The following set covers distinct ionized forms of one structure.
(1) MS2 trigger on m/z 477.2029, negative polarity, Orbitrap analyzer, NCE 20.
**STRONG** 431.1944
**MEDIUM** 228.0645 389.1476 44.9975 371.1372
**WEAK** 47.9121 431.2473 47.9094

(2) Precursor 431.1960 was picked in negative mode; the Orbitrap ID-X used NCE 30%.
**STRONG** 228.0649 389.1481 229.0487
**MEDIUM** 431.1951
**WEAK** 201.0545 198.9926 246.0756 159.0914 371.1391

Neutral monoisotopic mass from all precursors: 432.2047 from 477.2029 as [M+HCOO]-; 432.2033 from 431.1960 as [M-H]-.
Composition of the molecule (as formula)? C26H28N2O4. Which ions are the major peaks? from the [M-H]- precursor, 389.1481 C23H21N2O4-, 229.0487 C13H9O4-, 228.0649 C13H10NO3-, 201.0545 C12H9O3-. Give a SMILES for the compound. C(CNC(=O)CCc1cc2c(C)cc(=O)oc2cc1OC(C)C)c1c[nH]c2ccccc12.
